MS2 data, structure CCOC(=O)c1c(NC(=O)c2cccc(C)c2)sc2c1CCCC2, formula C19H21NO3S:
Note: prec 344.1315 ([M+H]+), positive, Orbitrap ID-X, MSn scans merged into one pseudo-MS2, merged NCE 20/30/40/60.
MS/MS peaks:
strong (>30%): 65.0385 91.0541 [C7H7+] 119.0489 [C8H7O+]
medium (5-30%): 109.0646 298.0898 [C17H16NO2S+] 344.1311 [C19H22NO3S+]
weak (<5%): 41.0386 [C3H5+] 51.0229 63.0228
